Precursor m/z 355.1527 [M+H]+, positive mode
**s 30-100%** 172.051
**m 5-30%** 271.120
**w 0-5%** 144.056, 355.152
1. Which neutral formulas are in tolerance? C19H24F2O2S (-3.1 ppm), C13H23F5O5 (-3.2 ppm), C21H22O5 (-3.7 ppm), C17H18N6O3 (+3.9 ppm), C22H18N4O (-7.4 ppm); 68 CHNOPSFCl formulas within 10 ppm
2. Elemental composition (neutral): C17H18N6O3
3. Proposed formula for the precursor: C17H19N6O3+
4. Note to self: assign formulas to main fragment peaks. 271.120 C14H15N4O2+, 172.051 C9H6N3O+
5. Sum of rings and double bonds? 12
6. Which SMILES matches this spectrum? N1(C(=O)c2cccc(-c3ncn[nH]3)c2)CCOC(C)C1c1nc(C)no1
7. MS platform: Bruker timsTOF Pro 2
8. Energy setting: 20 eV
9. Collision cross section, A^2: 181.4
